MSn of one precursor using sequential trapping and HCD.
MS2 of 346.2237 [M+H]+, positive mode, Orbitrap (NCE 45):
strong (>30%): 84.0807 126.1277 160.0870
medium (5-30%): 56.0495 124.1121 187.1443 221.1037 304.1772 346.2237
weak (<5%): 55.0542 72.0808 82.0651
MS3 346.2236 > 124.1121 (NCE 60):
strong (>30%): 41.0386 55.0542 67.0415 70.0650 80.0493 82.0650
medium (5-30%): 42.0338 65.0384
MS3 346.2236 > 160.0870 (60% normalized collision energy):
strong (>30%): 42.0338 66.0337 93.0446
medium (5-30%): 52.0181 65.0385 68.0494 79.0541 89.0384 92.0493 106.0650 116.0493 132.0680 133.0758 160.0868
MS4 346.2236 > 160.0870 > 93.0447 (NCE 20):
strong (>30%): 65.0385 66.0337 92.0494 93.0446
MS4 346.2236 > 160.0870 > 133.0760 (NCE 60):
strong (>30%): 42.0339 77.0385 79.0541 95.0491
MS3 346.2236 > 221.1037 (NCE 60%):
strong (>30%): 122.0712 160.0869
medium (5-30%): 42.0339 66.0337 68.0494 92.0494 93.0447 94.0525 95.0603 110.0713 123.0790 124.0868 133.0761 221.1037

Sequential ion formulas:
C18H28N5O2+ -(C10H14N4O2)-> C8H14N+
C18H28N5O2+ -(C9H18N2O2)-> C9H10N3+ -(C4H5N)-> C5H5N2+
C18H28N5O2+ -(C9H18N2O2)-> C9H10N3+ -(CHN)-> C8H9N2+
C18H28N5O2+ -(C8H15N)-> C10H13N4O2+
{"formula": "C18H27N5O2", "smiles": "Cc1cc(N2CC3OC(=O)N(C4CCN(C(C)C)CC4)C3C2)ncn1"}
